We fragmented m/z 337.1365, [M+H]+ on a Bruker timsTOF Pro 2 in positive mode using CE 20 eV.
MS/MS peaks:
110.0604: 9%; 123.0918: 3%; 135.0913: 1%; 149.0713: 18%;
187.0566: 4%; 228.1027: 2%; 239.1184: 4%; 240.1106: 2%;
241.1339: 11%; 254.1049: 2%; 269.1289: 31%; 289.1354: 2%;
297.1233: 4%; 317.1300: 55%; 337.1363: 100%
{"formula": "C17H18F2N2O3", "smiles": "COc1ccc(CC(=O)N(C)c2cccnc2C)cc1OC(F)F"}
